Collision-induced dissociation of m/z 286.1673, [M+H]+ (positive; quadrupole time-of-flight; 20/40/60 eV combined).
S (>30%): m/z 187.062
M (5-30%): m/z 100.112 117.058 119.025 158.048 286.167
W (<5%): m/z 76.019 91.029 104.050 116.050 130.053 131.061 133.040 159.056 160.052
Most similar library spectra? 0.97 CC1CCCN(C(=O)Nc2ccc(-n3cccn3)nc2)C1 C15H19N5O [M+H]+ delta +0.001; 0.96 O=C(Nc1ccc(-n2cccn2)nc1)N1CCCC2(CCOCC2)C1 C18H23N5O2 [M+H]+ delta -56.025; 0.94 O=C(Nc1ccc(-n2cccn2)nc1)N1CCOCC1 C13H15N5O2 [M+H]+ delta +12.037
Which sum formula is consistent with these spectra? C15H19N5O
Proposed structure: c1cnn(-c2ccc(NC(=O)N3CCC(C)CC3)cn2)c1
